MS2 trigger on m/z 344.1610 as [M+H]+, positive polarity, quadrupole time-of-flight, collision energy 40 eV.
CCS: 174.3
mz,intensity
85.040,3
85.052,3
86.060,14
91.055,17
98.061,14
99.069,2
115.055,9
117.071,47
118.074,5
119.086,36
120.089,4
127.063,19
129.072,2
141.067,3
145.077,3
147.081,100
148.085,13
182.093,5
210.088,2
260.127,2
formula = C18H21N3O4
smiles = Cc1nnc(C2COCCN2C(=O)COc2ccc3c(c2)CCC3)o1
